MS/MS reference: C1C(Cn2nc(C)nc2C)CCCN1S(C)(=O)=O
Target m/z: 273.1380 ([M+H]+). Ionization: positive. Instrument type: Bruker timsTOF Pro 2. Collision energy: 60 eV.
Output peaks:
68.051[110] "C4H6N+", 70.066[79] "C4H8N+", 78.986[124] "CH3O2S+", 80.050[107] "C5H6N+", 81.057[65] "C5H7N+", 82.066[389] "C5H8N+", 96.081[328] "C6H10N+", 98.072[999] "C4H8N3+", 98.097[388] "C6H12N+", 110.072[75] "C5H8N3+", 122.028[146] "C3H8NO2S+", 136.087[71] "C7H10N3+"
CCS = 156.2
